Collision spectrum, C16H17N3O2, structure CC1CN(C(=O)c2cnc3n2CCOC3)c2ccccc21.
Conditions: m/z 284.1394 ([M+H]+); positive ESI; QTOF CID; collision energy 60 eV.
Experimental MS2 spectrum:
91.0553:17 93.0457:12 95.0611:18 105.0709:12 115.0550:83 116.0501:27 117.0583:100 118.0658:66 121.0413:22 124.0641:53 130.0660:26 131.0740:16 132.0459:35 132.0815:44 140.0509:29 142.0662:32
